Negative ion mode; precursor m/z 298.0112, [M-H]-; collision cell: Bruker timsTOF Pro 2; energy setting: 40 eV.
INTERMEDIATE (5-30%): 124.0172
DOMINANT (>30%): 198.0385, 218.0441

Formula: C13H11ClFNO2S
Fragments: 218.0441 C12H9FNS-; 198.0385 C12H8NS-
Name: 2-[2-(2-chloro-6-fluorophenyl)-1,3-thiazol-4-yl]-2-methylpropanoic acid
Smiles: CC(C)(C(=O)O)c1csc(-c2c(F)cccc2Cl)n1
